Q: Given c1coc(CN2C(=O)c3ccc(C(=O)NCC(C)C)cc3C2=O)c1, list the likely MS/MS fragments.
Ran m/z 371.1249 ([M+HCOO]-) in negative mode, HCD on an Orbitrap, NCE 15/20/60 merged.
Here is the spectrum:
strong (>30%): 325.119 44.998 145.017
medium (5-30%): 244.061
weak (<5%): 41.998
